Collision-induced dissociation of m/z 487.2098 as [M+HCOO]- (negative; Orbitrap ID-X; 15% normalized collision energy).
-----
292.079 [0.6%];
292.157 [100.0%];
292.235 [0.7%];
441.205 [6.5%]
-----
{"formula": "C25H26N6O2", "precursor_ion": "C26H27N6O4-", "rdbe": "16", "class": "Benzenoids > Benzene and substituted derivatives", "smiles": "c1ccccc1CNC1=Nc2ncccc2NC12CCN(C(=O)Nc1ccc(OC)cc1)C2"}
